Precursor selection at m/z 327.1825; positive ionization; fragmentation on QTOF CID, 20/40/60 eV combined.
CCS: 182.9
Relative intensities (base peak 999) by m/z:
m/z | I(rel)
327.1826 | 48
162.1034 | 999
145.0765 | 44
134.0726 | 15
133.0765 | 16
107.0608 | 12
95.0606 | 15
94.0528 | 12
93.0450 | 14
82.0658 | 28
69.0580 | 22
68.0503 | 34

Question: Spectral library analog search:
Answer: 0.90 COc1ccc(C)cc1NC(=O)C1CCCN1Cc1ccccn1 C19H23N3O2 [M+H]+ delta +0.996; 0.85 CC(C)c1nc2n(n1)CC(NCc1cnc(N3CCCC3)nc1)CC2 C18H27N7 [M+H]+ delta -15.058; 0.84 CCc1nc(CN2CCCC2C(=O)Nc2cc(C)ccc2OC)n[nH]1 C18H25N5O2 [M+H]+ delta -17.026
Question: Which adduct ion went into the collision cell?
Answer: [M+H]+
Question: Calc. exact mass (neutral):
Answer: 326.1743
Question: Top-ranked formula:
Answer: C18H22N4O2
Question: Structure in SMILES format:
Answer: c1ccnc(CN2CCCC2C(=O)Nc2cc(C)ccc2OC)n1
Question: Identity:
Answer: N-(2-methoxy-5-methylphenyl)-1-[(pyrimidin-2-yl)methyl]pyrrolidine-2-carboxamide
